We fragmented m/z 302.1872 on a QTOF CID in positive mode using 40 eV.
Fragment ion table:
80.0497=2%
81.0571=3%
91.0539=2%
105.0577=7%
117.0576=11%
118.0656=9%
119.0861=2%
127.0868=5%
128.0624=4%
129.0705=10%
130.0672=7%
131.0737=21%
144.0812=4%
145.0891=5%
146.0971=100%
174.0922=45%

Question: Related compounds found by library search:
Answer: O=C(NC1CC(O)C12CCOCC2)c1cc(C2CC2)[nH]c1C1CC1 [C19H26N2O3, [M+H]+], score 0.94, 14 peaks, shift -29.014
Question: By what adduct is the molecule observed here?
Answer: [M+H]+
Question: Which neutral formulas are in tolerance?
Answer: C15H28NO3P (-2.5 ppm), C17H23N3O2 (+3.0 ppm), C14H24F5N (-9.9 ppm); 16 CHNOPSFCl formulas within 10 ppm
Question: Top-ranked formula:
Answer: C17H23N3O2
Question: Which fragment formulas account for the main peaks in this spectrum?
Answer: 174.0922 C11H12NO+, 146.0971 C10H12N+, 131.0737 C9H9N+, 129.0705 C10H9+, 117.0576 C8H7N+
Question: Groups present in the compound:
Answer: amide, lactam
Question: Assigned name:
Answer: 4-(2,5-dicyclopropyl-1H-pyrrole-3-carbonyl)-3-methyl-1,4-diazepan-2-one
Question: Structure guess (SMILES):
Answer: CC1C(=O)NCCCN1C(=O)c1cc(C2CC2)[nH]c1C1CC1
